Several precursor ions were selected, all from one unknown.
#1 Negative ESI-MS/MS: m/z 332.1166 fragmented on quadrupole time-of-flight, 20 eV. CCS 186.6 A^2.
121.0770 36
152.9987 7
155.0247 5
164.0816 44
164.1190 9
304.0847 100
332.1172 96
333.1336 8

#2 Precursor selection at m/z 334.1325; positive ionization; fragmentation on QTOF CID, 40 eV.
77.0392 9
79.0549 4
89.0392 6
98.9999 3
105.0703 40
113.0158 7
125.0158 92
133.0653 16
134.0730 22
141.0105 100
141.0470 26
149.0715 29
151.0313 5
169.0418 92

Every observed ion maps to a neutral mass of 333.1239 from 332.1166 as [M-H]-; 333.1252 from 334.1325 as [M+H]+.
Neutral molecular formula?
C17H20ClN3O2
Give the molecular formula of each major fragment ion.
from the [M+H]+ precursor, 169.0418 C9H10ClO+; 149.0715 C8H9N2O+; 141.0105 C7H6ClO+; 125.0158 C7H6Cl+; 105.0703 C8H9+
Putative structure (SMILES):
C1(c2cc(C(=O)NCc3ccc(Cl)cc3OCC)nn2C)CC1
